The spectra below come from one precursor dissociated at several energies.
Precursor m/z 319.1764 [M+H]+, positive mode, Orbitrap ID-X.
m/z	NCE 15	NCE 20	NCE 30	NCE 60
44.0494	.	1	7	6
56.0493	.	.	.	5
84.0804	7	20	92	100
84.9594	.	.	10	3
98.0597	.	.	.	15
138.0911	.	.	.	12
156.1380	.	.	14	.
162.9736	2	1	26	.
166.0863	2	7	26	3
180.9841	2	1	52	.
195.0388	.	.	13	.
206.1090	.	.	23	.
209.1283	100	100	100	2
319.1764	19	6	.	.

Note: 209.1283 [C11H17N2O2+] is the top peak at low CE, replaced by 84.0804 [C5H10N+] once the energy is high.
Fragments	209.1283 C11H17N2O2+; 166.0863 C9H12NO2+; 138.0911 C8H12NO+; 98.0597 C5H8NO+; 84.0804 C5H10N+
Formula	C16H22N4O3
Smiles	Cc1ccc(OC2CCCN(C(=O)C3CC(=O)N(C)C3)C2)nn1
